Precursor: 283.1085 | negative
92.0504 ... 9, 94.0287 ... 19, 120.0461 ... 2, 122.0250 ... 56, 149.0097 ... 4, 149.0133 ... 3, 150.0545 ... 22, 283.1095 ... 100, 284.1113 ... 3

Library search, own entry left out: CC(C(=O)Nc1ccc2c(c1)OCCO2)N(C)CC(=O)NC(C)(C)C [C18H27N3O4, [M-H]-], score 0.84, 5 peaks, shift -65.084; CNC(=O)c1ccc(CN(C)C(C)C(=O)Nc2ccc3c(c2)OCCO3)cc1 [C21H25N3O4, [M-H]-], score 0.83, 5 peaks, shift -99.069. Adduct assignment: [M-H]-. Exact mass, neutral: 284.1161. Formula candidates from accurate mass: C16H16N2O3 (-1.1 ppm), C8H18ClFN6O2 (-2.1 ppm), C15H21ClO3 (-7.6 ppm); 33 CHNOPSFCl formulas within 10 ppm. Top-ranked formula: C16H16N2O3. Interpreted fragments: 150.0545 C8H8NO2-; 122.0250 C6H4NO2-; 94.0287 C5H4NO-. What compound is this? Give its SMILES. c1ccccc1NCC(=O)Nc1cccc2c1OCCO2. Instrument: Bruker timsTOF Pro 2. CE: stepped 20/40/60 eV. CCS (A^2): 171.3.
